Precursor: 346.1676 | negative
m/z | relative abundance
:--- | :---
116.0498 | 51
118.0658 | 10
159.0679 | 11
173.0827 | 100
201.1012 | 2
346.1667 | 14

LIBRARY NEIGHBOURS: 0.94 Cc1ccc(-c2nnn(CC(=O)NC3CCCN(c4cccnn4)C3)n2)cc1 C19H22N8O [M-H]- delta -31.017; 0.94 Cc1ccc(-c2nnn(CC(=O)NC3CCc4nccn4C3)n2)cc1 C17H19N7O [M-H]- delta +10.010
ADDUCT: [M-H]-
CANDIDATE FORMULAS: C20H21N5O (+0.8 ppm), C19H25NO5 (+4.6 ppm), C12H22FN7O4 (+9.1 ppm), C9H27ClFN9S (-9.8 ppm); 41 CHNOPSFCl formulas within 10 ppm
FORMULA: C20H21N5O
FRAGMENTS: 173.0827 C9H9N4-; 159.0679 C8H7N4-; 116.0498 C8H6N-
SMILES: Cc1ccc(-c2nnn(CC(=O)NCC3(c4ccccc4)CC3)n2)cc1
INSTRUMENT: Bruker timsTOF Pro 2
COLLISION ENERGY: 20 eV
CCS: 193.2
